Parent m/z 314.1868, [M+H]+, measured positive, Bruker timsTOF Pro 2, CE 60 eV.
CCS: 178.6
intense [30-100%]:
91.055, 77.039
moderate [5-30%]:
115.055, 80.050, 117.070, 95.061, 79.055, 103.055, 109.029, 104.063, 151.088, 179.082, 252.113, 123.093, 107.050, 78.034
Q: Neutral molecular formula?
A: C18H23N3O2
Q: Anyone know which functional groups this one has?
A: amide; benzene ring
Q: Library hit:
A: 5,6-diethyl-N-(3-ethyl-4-methylphenyl)-3-oxo-2,3-dihydropyridazine-4-carboxamide
Q: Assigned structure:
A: CCc1cc(NC(=O)c2c(CC)c(CC)n[nH]c2=O)ccc1C
